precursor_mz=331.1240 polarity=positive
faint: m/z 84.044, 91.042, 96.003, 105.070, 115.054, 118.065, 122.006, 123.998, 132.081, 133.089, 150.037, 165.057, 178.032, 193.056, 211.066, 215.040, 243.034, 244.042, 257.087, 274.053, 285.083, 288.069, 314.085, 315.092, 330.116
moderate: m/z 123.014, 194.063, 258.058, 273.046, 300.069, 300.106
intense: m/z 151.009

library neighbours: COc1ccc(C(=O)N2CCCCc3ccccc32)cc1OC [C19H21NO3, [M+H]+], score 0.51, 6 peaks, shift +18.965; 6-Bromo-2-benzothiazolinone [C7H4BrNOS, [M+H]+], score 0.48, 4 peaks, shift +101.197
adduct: [M]+
neutral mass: 331.1242
formula: C18H21NO3S
fragments: 300.106 C17H18NO2S+; 273.046 C14H11NO3S+; 258.058 C14H12NO2S+; 194.063 C10H12NOS+; 151.009 C7H5NOS+
smiles: COc1cccc(C(=O)c2c(N)sc3c2CCC(C)C3)c1OC
instrument: Orbitrap ID-X
collision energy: 60% (normalized)
